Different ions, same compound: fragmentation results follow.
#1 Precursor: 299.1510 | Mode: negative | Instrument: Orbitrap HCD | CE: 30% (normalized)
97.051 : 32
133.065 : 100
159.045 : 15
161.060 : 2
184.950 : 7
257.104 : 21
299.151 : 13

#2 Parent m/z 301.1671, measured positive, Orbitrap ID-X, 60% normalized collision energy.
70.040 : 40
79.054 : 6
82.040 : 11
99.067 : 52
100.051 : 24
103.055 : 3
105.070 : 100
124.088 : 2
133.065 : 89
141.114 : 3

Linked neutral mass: 300.1583 from 299.1510 as [M-H]-, 300.1598 from 301.1671 as [M+H]+
- Give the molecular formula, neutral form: C16H20N4O2
- Key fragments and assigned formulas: from the [M-H]- precursor, 257.104 C13H13N4O2-, 159.045 C10H7O2-, 133.065 C9H9O-, 97.051 C3H5N4-
- Please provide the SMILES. CC(C)n1cnnc1CNC(=O)C1CCOc2ccccc21
